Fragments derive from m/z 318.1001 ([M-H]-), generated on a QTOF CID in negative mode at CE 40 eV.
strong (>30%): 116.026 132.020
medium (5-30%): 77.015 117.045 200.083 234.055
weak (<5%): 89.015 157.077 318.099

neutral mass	319.1069
formula	C17H13N5O2
precursor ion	C17H12N5O2-
fragments	132.020 C6H2N3O-; 117.045 C7H5N2-; 116.026 C6H2N3-
groups	amide, nitrile, benzene ring
smiles	N#Cc1c[nH]c(-c2nc(-c3ccc(C(=O)NC4CC4)cc3)no2)c1
